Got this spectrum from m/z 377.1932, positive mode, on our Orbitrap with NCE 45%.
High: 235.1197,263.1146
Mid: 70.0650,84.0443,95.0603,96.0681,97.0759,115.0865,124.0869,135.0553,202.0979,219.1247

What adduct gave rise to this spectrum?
[M+H]+
State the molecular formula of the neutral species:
C17H24N6O4
Annotated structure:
Cn1cncc1CC(NC(=O)C1CCC(=O)N1)C(=O)N1CCCC1C(N)=O
